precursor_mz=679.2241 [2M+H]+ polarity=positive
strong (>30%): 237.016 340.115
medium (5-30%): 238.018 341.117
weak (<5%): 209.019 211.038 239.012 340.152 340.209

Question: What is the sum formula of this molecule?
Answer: C15H21N3O2S2
Question: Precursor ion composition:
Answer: C30H43N6O4S4+
Question: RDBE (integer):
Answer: 7
Question: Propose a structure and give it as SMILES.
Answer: CCC(CCO)NC(=O)c1cc2sc(N3CCCC3)nc2s1
Question: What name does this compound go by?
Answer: N-(1-hydroxypentan-3-yl)-2-(pyrrolidin-1-yl)thieno[2,3-d][1,3]thiazole-5-carboxamide
Question: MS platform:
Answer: Bruker timsTOF Pro 2
Question: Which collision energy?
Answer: 20/40/60 eV combined
Question: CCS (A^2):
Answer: 261.1
